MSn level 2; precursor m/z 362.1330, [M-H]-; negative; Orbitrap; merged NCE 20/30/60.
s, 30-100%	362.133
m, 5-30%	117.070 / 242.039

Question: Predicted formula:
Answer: C21H21N3OS
Question: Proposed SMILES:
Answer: CCC(C(=O)Nc1cccc(-c2cn3c(n2)SCC3)c1)c1ccccc1
